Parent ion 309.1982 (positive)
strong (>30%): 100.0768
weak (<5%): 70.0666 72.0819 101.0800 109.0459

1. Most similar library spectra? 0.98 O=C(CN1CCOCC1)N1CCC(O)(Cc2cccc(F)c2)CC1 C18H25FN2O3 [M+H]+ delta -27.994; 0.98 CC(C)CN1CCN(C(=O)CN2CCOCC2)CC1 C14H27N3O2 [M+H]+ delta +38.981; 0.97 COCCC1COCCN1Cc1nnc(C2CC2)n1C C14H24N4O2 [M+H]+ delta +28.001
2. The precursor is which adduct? [M+H]+
3. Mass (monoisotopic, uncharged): 308.1900
4. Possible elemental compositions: C15H30FO3P (-2.4 ppm), C17H25FN2O2 (+3.0 ppm), C12H26ClFN6 (+5.8 ppm), C14H29FN2O2S (-8.0 ppm), C10H22F2N8O (+8.0 ppm); 16 CHNOPSFCl formulas within 10 ppm
5. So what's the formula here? C17H25FN2O2
6. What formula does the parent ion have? C17H26FN2O2+
7. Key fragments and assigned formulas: 109.0459 C7H6F+, 100.0768 C5H10NO+, 70.0666 C4H8N+
8. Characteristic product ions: 109.0459 = fluorobenzyl; 100.0768 = methylene-morpholinium
9. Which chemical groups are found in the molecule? amide, tertiary amine, benzene ring, morpholine, aryl fluoride
10. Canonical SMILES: c1c(F)cccc1CN(C(=O)CN1CCOCC1)C(C)(C)C
11. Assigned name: N-tert-butyl-N-[(3-fluorophenyl)methyl]-2-(morpholin-4-yl)acetamide
12. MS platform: Bruker timsTOF Pro 2
13. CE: 60 eV
14. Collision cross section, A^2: 176.1
